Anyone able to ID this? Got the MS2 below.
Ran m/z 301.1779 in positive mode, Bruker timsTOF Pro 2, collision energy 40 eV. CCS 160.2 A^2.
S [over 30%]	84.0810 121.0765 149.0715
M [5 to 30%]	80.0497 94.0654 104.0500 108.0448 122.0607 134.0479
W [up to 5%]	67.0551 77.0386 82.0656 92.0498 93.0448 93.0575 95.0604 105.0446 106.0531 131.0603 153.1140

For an [M+H]+ ion, the uncharged species has mass 301.1779 - 1.0073 = 300.1706 Da.
With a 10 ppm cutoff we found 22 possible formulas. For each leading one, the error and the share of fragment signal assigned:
C12H21FN6O2 -1.3 ppm, 98%
C15H20N6O +2.5 ppm, 98%
C13H25N4O2P -3.0 ppm, 97%
Tied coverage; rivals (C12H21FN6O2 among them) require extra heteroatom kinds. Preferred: C15H20N6O, +2.5 ppm, RDBE 9.
Annotated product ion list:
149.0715 C8H9N2O+, loss of C7H12N4
121.0765 C7H9N2+, loss of C8H12N4O
94.0654 C6H8N+, loss of C9H13N5O
84.0810 C5H10N+, loss of C10H11N5O; tetrahydropyridinium (piperidine type)
80.0497 C5H6N+, loss of C10H15N5O
Fragment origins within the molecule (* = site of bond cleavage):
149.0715 *C(=O)C1CC1c1cnn(C)c1
121.0765 *C1CC1c1cnn(C)c1
84.0810 *C1CCCN(*)C1
80.0497 *C1CCCN(*)C1
Candidate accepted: Cn1cc(C2CC2C(=O)N2CCCC(n3ccnn3)C2)cn1, C15H20N6O.
